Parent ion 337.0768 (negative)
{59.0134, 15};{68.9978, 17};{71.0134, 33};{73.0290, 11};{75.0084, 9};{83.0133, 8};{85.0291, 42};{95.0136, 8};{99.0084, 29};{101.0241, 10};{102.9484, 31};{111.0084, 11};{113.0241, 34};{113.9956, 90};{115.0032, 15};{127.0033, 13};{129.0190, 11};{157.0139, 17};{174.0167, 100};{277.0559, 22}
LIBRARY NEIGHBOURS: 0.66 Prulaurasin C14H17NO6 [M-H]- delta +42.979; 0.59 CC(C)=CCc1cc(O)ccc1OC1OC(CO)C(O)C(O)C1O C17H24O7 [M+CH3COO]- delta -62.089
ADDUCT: [M-H]-
FORMULA: C12H18O11
FRAGMENTS: 174.0167 C6H6O6-, 113.9956 C4H2O4-, 113.0241 C5H5O3-, 85.0291 C4H5O2-, 71.0134 C3H3O2-
CLASS: Lipids and lipid-like molecules > Fatty Acyls > Fatty acyl glycosides
NP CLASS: Carbohydrates; Saccharides; Monosaccharides
NAME: ascorbyl glucoside
SMILES: OC1C(CO)OC(OC2=C(O)C(C(O)CO)OC2=O)C(O)C1O
REPORTED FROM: Lycium barbarum
INSTRUMENT: Orbitrap ID-X
COLLISION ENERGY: NCE 45
